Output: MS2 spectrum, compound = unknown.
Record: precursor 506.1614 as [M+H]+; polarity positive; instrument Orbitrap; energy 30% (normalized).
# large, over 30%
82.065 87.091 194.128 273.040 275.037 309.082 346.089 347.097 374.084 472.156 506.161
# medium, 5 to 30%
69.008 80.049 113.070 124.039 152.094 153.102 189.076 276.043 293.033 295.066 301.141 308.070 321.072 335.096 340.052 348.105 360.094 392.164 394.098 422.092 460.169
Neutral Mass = 505.1544
Precursor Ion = C21H25FN7O5S+
Formula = C21H24FN7O5S
Rdbe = 13
Smiles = CC(C)c1noc(C2CCN(c3ncnc(Nc4ccc(S(C)(=O)=O)cc4F)c3[N+](=O)[O-])CC2)n1
